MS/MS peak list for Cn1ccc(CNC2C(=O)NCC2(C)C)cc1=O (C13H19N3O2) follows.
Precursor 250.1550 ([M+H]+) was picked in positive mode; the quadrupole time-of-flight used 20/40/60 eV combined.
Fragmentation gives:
masses = { 78.035, 80.050, 94.066, 95.062, 106.029, 109.077, 110.060, 122.061, 124.075, 129.103, 137.072, 138.079, 176.108, 193.135, 250.156 };
heights = { 4, 4, 40, 11, 3, 5, 6, 7, 4, 5, 9, 32, 17, 100, 61 };
